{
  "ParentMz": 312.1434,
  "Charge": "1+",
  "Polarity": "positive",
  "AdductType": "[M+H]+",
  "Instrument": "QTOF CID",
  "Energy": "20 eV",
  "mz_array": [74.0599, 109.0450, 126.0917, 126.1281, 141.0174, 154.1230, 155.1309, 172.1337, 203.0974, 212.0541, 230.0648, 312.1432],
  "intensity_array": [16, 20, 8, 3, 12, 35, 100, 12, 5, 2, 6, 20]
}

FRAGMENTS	155.1309 C9H17NO+, 154.1230 C9H16NO+, 109.0450 C7H6F+
FORMULA	C16H22FNO2S
SMILES	C(c1cccc(F)c1)S(=O)C(C)C(=O)NC1CCCCC1
NAME	N-cyclohexyl-2-[(3-fluorophenyl)methanesulfinyl]propanamide
